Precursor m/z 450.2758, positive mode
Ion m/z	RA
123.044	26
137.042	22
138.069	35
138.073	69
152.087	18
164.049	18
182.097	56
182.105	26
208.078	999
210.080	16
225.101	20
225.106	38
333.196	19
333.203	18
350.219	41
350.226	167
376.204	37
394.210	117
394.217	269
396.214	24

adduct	[M+H]+
neutral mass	449.2690
formula	C24H36FN3O4
fragments	394.217 C20H29FN3O4+, 376.204 C20H27FN3O3+, 208.078 C11H11FNO2+, 138.073 C8H9FN+
smiles	c1(N2CCOCC2)ccc(C(=O)NCC2CCC(CNC(=O)OC(C)(C)C)CC2)cc1F
instrument	Bruker timsTOF Pro 2
collision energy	stepped 20/40/60 eV
ccs	212.4
